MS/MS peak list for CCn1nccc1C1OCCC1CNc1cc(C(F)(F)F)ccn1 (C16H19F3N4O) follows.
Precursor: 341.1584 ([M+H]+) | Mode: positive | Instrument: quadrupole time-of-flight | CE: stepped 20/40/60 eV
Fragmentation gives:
{"peakList": [[94.066, 3], [109.077, 2], [121.077, 11], [126.016, 3], [136.100, 2], [137.108, 6], [146.022, 18, "C6H3F3N+"], [148.038, 4, "C6H5F3N+"], [149.108, 4], [167.119, 100, "C9H15N2O+"], [175.049, 67, "C7H6F3N2+"], [179.119, 8, "C10H15N2O+"], [341.159, 7, "C16H20F3N4O+"]]}
